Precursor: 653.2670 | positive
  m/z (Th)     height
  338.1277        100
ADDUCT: [2M+Na]+
FORMULA: C17H18FN3O2
RDBE: 10
INSTRUMENT: Bruker timsTOF Pro 2
COLLISION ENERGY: 40 eV
CCS: 250.8
